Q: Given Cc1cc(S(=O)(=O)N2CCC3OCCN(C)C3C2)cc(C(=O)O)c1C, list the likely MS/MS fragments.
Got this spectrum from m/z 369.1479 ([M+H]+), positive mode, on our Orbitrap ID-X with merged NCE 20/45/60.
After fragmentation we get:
42.0339, 3 C2H4N+
58.0651, 10 C3H8N+
69.0572, 4 C4H7N+
70.0650, 3 C4H8N+
80.0494, 4 C5H6N+
82.0650, 3 C5H8N+
84.0807, 4 C5H10N+
86.0600, 3 C4H8NO+
88.0756, 14 C4H10NO+
98.0599, 27 C5H8NO+
112.0756, 12 C6H10NO+
113.0835, 69 C6H11NO+
114.0913, 10 C6H12NO+
126.0913, 17 C7H12NO+
128.1070, 7 C7H14NO+
140.1070, 7 C8H14NO+
149.0597, 10 C9H9O2+
155.1179, 15 C8H15N2O+
213.0218, 4 C9H9O4S+
369.1476, 100 C17H25N2O5S+
